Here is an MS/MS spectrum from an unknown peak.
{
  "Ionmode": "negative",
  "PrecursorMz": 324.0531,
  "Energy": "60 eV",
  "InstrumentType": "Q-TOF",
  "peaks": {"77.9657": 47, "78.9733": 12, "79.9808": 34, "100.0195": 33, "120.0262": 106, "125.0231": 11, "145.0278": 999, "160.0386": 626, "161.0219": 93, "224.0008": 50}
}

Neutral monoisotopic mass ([M-H]-): 324.0531 + 1.0073 = 325.0604 Da
Formula: C12H14F3NO4S, +2.5 ppm, RDBE 5 (one of 78 candidates at 10 ppm).
Here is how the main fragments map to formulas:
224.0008 C7H5F3NO2S-, loss of C5H8O2
145.0278 C7H4F3-, loss of C5H9NO4S
79.9808 H2NO2S-, loss of C12H11F3O2
77.9657 NO2S-, loss of C12H13F3O2
Thus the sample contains 3-methyl-2-[3-(trifluoromethyl)benzenesulfonamido]butanoic acid (C12H14F3NO4S), drawn as CC(C)C(NS(=O)(=O)c1cccc(C(F)(F)F)c1)C(=O)O.
